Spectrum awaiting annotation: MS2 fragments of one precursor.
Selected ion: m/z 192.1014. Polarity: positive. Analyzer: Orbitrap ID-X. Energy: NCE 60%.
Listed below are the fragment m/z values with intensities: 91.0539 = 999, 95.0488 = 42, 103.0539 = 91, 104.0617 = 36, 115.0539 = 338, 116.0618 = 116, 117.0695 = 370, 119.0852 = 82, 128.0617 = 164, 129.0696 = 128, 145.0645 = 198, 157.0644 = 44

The [M+H]+ assignment implies a neutral mass of 192.1014 - 1.0073 = 191.0941 Da.
Within 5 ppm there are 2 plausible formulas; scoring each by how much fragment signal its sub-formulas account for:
C6H14ClN5 +1.8 ppm, 0%
C11H13NO2 -2.6 ppm, 98%
Discriminating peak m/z 91.0539: C11H13NO2 explains as C7H7+; C6H14ClN5 has no candidate.
C11H13NO2 explains the most fragment signal, so it is taken as the formula (-2.6 ppm, 6 rings plus double bonds).
Candidate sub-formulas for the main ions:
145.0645 C10H9O+, loss of CH5NO
129.0696 C10H9+, loss of CH5NO2
128.0617 C10H8+, loss of CH6NO2
119.0852 C9H11+, loss of C2H3NO2
117.0695 C9H9+, loss of C2H5NO2
116.0618 C9H8+, loss of C2H6NO2
115.0539 C9H7+, loss of C2H7NO2
103.0539 C8H7+, loss of C3H7NO2
91.0539 C7H7+, loss of C4H7NO2; benzyl/tropylium
Final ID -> O=C(O)c1ccc2c(c1)CCNCC2 | C11H13NO2
